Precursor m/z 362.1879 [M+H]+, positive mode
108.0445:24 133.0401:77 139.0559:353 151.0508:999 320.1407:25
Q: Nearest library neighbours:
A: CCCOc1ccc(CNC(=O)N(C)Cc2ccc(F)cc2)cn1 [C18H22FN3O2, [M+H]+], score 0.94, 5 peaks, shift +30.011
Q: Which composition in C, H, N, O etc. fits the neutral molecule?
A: C19H24FN3O3
Q: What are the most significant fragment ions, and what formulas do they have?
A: 139.0559 C8H8FO+; 133.0401 C7H5N2O+
Q: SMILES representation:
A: CCCOc1ccc(CNC(=O)N(C)Cc2ccc(OC)c(F)c2)cn1
Q: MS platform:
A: Bruker timsTOF Pro 2
Q: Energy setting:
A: 40 eV
Q: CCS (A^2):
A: 180.3
